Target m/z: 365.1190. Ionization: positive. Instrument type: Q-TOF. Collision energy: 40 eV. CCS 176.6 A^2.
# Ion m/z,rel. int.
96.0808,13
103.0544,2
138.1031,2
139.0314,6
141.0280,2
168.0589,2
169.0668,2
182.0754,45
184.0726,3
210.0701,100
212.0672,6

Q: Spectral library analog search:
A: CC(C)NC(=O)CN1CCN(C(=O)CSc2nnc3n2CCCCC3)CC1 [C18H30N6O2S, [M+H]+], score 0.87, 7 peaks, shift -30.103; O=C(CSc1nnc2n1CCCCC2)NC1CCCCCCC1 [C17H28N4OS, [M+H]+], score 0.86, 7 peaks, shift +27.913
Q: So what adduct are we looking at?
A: [M+H]+
Q: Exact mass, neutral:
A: 364.1125
Q: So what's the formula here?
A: C17H21ClN4OS
Q: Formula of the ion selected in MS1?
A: C17H22ClN4OS+
Q: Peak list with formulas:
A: 210.0701 C9H12N3OS+, 182.0754 C8H12N3S+, 139.0314 C8H8Cl+
Q: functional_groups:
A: amide; thioether; benzene ring; aryl chloride
Q: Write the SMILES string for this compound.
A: O=C(CSc1nnc2n1CCCCC2)NCCc1ccc(Cl)cc1
